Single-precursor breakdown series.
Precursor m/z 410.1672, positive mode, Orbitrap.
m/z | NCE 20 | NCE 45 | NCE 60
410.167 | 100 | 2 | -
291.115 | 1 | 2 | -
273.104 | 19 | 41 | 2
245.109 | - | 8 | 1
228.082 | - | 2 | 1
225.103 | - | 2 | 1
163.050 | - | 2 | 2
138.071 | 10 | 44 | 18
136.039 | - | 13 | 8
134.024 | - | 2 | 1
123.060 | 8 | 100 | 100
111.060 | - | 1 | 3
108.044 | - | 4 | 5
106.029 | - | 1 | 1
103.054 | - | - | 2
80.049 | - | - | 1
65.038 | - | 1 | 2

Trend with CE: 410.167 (C23H22F2N3O2+) dominant early, 123.060 (C8H8F+) dominant late.
1. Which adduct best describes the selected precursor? [M+H]+
2. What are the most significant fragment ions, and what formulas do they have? 273.104 C15H14FN2O2+, 138.071 C8H9FN+, 136.039 C7H6NO2+, 123.060 C8H8F+
3. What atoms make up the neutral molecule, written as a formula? C23H21F2N3O2
4. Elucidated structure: Cc1cc(CNC(=O)c2cncc(C(=O)NCc3ccc(F)c(C)c3)c2)ccc1F
